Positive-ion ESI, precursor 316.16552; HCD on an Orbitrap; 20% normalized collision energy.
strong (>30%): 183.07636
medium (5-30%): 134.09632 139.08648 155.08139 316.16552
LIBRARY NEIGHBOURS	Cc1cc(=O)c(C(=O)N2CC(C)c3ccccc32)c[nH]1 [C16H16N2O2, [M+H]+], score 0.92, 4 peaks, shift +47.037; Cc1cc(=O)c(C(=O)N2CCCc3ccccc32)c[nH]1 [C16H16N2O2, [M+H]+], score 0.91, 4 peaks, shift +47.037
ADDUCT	[M+H]+
FORMULA	C17H21N3O3
PRECURSOR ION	C17H22N3O3+
SMILES	CC1Cc2ccccc2N1C(=O)CCCN1C(=O)CN(C)C1=O
